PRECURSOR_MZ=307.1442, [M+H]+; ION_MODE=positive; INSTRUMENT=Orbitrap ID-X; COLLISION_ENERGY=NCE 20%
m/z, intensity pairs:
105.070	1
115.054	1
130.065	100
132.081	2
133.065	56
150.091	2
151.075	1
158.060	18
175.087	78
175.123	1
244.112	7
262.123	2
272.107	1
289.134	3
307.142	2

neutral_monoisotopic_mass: 306.1368
Possible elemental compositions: C19H18N2O2 (+0.3 ppm), C11H22N4O4S (+2.4 ppm), C14H18F4N2O (+4.6 ppm); 17 CHNOPSFCl formulas within 5 ppm
Top-ranked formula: C19H18N2O2
Which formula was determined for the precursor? C19H19N2O2+
List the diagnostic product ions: 130.065 = indolylmethyl (quinolinium)
Compound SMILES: O=C(Cc1c[nH]c2ccccc12)NC1c2ccccc2CC1O
